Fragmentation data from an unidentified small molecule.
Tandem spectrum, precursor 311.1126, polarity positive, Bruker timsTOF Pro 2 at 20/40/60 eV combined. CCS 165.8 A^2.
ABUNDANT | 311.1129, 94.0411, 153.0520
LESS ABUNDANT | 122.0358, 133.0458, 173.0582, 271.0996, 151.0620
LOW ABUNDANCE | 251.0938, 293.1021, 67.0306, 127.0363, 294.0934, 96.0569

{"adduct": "[M+H]+", "formula": "C14H13F3N4O", "smiles": "Nc1nccnc1C(=O)NCCc1ccc(C(F)(F)F)cc1"}
